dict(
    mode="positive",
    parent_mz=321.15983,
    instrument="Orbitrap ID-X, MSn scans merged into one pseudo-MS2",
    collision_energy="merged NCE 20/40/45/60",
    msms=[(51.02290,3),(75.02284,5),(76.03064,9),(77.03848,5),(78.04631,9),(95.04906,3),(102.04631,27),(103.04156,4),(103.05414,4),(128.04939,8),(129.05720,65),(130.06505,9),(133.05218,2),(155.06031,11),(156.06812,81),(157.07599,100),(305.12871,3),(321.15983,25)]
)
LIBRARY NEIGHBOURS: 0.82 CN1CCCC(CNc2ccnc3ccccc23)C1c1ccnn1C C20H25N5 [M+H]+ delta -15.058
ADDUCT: [M+H]+
CANDIDATE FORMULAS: C20H20N2O2 (+0.2 ppm), C17H24ClF3 (+2.2 ppm), C17H21FN2O3 (-3.3 ppm), C9H23ClF2N6O2 (-4.2 ppm); 18 CHNOPSFCl formulas within 5 ppm
FORMULA: C20H20N2O2
DIAGNOSTIC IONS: 77.03848 = phenyl
SMILES: COc1cc2c(cc1OC)CN(c1ccnc3ccccc13)CC2
